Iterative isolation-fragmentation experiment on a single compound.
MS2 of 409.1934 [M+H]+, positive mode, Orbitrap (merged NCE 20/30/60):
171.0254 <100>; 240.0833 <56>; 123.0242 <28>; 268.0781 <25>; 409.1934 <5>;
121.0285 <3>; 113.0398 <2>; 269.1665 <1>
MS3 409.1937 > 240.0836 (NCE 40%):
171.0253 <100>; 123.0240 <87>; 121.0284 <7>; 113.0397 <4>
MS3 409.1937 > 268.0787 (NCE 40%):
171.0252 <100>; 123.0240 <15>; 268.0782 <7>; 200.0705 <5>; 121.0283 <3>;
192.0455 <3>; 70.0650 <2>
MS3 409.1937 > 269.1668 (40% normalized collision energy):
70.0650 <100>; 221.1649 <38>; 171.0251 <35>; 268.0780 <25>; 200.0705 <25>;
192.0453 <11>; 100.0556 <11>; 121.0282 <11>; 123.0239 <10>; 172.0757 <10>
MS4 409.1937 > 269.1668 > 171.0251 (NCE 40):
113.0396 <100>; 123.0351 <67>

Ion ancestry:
C21H27F2N2O4+ -(C9H15NO2)-> C12H12F2NO2+
C21H27F2N2O4+ -(C8H15NO)-> C13H12F2NO3+
Anyone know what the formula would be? C21H26F2N2O4
Connectivity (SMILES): O=C(C1CCCN1C(=O)c1ccccc1OC(F)F)N1CC(C2CCOCC2)C1
